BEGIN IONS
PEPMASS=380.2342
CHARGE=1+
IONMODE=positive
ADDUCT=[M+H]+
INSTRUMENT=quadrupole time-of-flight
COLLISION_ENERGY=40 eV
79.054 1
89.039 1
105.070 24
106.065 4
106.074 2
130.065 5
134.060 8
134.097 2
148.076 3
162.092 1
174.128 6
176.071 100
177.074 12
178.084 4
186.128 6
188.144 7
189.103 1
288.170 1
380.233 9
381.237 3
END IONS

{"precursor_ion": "C23H30N3O2+", "formula": "C23H29N3O2", "groups": "amide, tertiary amine, benzene ring, pyrrolidine", "smiles": "CC(=O)NCc1ccc(C(=O)NCC2CCN(CCc3ccccc3)C2)cc1"}
